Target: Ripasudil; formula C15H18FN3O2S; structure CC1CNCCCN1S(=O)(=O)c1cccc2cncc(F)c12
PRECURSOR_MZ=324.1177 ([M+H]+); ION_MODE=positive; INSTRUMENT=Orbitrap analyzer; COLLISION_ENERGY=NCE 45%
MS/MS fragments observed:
41.039 3
44.049 16
56.049 7
58.065 45
70.065 29
71.073 7
72.081 96
84.081 5
85.076 3
98.096 11
99.091 100
113.107 6
147.048 5
162.035 10
164.050 11
174.046 23
182.007 3
210.002 33
239.028 8
253.044 5
